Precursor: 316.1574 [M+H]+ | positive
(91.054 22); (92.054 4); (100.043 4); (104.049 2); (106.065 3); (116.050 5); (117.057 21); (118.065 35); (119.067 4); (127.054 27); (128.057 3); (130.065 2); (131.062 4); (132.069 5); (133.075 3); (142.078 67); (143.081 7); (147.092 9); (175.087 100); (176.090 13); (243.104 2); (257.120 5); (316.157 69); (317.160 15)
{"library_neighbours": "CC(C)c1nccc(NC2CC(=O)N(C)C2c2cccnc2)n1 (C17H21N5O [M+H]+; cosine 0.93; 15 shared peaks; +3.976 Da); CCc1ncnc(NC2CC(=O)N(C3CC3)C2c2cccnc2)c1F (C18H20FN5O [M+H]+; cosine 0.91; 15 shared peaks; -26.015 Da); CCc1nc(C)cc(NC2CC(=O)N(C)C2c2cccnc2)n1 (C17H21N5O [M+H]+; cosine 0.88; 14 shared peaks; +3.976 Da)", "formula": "C16H18FN5O", "fragments": "175.087 C10H11N2O+; 147.092 C9H11N2+; 142.078 C6H9FN3+; 118.065 C8H8N+; 116.050 C8H6N+", "smiles": "CCc1ncnc(NC2CC(=O)N(C)C2c2cccnc2)c1F", "instrument": "Bruker timsTOF Pro 2", "collision_energy": "stepped 20/40/60 eV", "ccs": "178.7"}
